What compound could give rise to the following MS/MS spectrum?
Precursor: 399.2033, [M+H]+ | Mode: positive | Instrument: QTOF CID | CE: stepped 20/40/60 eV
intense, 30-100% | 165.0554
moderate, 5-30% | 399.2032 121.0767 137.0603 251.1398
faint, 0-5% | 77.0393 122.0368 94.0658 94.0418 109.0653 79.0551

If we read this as [M+H]+, the neutral should be 399.2033 - 1.0073 = 398.1960 Da.
Only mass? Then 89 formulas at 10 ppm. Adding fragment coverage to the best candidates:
C14H26N10O2S -0.2 ppm, 100%
C18H27FN4O5 -1.3 ppm, 100%
C21H26N4O4 +1.6 ppm, 100%
Rather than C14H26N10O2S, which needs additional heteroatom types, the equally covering C21H26N4O4 is selected (+1.6 ppm, RDBE 11).
Top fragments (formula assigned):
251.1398 C13H19N2O3+, loss of C8H8N2O
165.0554 C9H9O3+, loss of C12H18N4O
137.0603 C8H9O2+, loss of C13H18N4O2
121.0767 C7H9N2+, loss of C14H18N2O4
77.0393 C6H5+, loss of C15H22N4O4; phenyl
Substructures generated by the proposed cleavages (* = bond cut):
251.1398 *N1CCN(C(=O)c2ccc(OC)c(OC)c2)CC1
165.0554 *C(=O)c1ccc(OC)c(OC)c1
137.0603 *c1ccc(OC)c(OC)c1
121.0767 *C1CCc2[nH]ncc2C1
Hit: 5-[4-(3,4-dimethoxybenzoyl)piperazine-1-carbonyl]-4,5,6,7-tetrahydro-1H-indazole, C21H26N4O4, COc1ccc(C(=O)N2CCN(C(=O)C3CCc4[nH]ncc4C3)CC2)cc1OC
